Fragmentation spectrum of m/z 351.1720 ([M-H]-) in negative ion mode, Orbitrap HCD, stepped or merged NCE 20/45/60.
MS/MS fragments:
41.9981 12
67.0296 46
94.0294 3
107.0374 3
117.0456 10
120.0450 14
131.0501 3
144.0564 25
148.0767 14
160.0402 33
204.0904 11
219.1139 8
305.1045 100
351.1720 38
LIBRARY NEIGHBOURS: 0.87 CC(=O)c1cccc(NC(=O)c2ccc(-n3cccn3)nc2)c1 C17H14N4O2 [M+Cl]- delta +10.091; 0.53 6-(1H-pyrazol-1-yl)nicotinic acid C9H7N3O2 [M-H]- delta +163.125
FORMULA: C21H24N2O3
PRECURSOR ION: C21H23N2O3-
DIAGNOSTIC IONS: 41.9981 = cyanate
GROUPS: amide; lactam; methoxy; benzene ring
SMILES: C1(CNC(=O)CCc2ccccc2)CC(=O)N(c2ccc(OC)cc2)C1
